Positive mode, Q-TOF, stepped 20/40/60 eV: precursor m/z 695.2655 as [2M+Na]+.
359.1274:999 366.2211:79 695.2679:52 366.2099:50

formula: C19H17FN4O
fragments: 359.1274 C19H17FN4NaO+
rdbe: 13
